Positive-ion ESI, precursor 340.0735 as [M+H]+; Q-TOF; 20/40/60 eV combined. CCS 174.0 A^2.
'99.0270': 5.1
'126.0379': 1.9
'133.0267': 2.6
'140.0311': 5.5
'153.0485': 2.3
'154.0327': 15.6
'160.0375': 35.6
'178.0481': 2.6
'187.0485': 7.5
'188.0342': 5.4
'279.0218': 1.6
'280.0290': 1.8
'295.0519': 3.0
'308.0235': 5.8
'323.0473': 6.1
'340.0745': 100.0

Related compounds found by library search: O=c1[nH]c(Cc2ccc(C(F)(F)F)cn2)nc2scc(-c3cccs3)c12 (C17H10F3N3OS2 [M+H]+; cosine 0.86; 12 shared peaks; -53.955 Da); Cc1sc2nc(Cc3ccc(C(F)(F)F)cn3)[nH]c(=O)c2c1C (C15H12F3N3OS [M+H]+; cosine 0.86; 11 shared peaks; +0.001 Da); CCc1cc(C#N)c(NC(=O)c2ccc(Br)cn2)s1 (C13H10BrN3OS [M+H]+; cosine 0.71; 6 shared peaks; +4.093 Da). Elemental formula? C15H12F3N3OS. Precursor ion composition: C15H13F3N3OS+. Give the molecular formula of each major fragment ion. 323.0473 C15H10F3N2OS+; 308.0235 C14H7F3N2OS+; 160.0375 C7H5F3N+; 140.0311 C7H4F2N+. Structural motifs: pyridine; thiophene; pyrimidine; trifluoromethyl. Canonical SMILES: CCc1cc2c(=O)[nH]c(Cc3ccc(C(F)(F)F)cn3)nc2s1.
